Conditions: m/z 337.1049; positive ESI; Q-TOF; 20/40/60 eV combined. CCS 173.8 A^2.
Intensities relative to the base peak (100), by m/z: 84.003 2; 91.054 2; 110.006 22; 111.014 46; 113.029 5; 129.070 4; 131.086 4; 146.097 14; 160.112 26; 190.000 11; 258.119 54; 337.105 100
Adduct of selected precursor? [M+H]+. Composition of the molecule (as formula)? C16H20N2O2S2. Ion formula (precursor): C16H21N2O2S2+. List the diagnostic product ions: 91.054 = benzyl/tropylium. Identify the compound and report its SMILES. c1(CS(C)(=O)=O)nc(CN2CCc3ccccc3CC2)cs1.
